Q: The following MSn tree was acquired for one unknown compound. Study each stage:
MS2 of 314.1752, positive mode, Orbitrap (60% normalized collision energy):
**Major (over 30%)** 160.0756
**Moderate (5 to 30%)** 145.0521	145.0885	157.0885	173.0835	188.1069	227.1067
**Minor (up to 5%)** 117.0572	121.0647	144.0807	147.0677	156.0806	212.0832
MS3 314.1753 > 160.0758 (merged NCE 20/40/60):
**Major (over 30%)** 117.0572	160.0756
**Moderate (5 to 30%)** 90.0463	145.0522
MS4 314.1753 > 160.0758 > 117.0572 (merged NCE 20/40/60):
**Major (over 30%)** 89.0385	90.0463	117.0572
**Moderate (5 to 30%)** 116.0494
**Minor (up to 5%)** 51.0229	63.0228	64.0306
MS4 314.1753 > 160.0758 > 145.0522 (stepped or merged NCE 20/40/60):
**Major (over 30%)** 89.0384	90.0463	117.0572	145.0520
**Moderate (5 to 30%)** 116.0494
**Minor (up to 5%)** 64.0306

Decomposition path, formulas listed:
C19H24NO3+ -(C9H14O2)-> C10H10NO+ -(C2H3O)-> C8H7N+
C19H24NO3+ -(C9H14O2)-> C10H10NO+ -(CH3)-> C9H7NO+
ADDUCT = [M+H]+
FORMULA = C19H23NO3
SMILES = COc1ccc(C(O)(c2ccc(OC)cc2)C2CCCN2)cc1
